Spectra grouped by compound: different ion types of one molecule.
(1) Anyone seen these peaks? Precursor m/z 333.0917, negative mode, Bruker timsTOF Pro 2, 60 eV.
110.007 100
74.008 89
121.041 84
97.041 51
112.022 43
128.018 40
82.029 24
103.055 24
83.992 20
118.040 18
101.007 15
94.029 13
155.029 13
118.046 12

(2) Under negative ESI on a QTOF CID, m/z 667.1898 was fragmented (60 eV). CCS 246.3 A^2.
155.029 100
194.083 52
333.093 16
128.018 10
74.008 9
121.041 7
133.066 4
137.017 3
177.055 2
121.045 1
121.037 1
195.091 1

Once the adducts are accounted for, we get 334.0990 from 333.0917 as [M-H]-; 334.0985 from 667.1898 as [2M-H]-.
Based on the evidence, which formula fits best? C16H18N2O4S
Write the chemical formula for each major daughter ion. from the [M-H]- precursor, 112.022 C5H6NS-; 110.007 C5H4NS-; 103.055 C8H7-; 83.992 C3H2NS-; 82.029 C4H4NO-
Best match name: 3-(4-methoxyphenyl)-3-[3-(1,3-thiazol-2-yl)propanamido]propanoic acid
Any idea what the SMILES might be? COc1ccc(C(CC(=O)O)NC(=O)CCc2nccs2)cc1
